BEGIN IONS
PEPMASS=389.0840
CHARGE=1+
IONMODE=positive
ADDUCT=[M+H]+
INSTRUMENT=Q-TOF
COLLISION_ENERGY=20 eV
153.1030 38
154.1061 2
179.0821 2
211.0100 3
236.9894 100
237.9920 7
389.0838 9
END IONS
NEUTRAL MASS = 388.0761
PRECURSOR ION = C18H18ClN4O2S+
FRAGMENTS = 236.9894 C10H6ClN2OS+, 211.0100 C9H8ClN2S+, 153.1030 C8H13N2O+
FORMULA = C18H17ClN4O2S
RDBE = 12
GROUPS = amide; benzene ring; pyrazole; thiazole; aryl chloride
SMILES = Cn1nccc1C1OCCC1C(=O)Nc1nc(-c2ccc(Cl)cc2)cs1
